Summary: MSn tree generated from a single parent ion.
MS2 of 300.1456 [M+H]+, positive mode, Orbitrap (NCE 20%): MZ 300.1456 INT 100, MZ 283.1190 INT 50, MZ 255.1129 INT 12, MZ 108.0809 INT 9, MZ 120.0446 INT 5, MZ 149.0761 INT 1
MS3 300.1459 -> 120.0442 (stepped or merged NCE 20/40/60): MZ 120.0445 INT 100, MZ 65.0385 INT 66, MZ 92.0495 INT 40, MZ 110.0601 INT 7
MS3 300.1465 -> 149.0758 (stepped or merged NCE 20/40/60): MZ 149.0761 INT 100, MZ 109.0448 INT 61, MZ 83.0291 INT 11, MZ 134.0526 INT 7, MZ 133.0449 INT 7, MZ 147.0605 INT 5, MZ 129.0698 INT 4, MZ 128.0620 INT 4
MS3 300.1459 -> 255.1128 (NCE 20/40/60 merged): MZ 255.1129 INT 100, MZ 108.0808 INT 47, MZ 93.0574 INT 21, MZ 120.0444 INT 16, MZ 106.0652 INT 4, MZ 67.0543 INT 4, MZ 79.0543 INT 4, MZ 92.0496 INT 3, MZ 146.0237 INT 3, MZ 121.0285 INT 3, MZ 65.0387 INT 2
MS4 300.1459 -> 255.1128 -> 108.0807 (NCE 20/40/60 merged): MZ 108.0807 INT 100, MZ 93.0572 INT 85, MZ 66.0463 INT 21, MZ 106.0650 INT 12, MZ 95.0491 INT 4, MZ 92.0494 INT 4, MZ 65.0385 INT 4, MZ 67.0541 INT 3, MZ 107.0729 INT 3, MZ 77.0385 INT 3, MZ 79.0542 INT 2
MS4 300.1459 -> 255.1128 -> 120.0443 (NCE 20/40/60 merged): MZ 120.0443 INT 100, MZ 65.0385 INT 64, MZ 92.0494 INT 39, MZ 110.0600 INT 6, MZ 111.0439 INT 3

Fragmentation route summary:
C15H18N5O2+ -(C8H12N4O)-> C7H6NO+
formula: C15H17N5O2
smiles: Cn1nnc2c1CC(C(=O)Nc1ccc(C(N)=O)cc1)CC2
